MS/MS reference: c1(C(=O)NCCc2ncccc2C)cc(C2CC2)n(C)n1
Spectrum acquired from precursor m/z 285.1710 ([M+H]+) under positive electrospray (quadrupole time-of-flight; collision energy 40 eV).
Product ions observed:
{80.050, 104}; {92.050, 98}; {94.066, 40}; {120.081, 999}; {149.072, 886}; {163.087, 22}; {178.098, 37}
Ion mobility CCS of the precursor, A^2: 174.2
